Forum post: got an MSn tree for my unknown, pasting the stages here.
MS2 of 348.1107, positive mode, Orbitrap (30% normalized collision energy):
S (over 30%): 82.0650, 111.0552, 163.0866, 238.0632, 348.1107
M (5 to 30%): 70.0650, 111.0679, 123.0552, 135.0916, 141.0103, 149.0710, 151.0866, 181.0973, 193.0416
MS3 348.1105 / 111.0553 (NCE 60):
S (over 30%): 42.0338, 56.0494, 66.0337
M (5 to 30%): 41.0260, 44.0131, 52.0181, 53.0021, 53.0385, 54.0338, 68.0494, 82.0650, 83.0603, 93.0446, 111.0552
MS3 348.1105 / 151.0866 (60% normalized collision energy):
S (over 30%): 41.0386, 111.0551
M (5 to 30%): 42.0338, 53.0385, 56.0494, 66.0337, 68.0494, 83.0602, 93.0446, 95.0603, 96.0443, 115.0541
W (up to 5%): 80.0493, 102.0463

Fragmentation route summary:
C17H19ClN3O3+, minus C12H12ClNO2 gives C5H7N2O+
C17H19ClN3O3+, minus C9H8ClNO2 gives C8H11N2O+
PRECURSOR_TYPE:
[M+H]+
What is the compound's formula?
C17H18ClN3O3
Putative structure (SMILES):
Cc1ccc(=O)n(CC2CN(C(=O)COc3cccc(Cl)c3)C2)n1
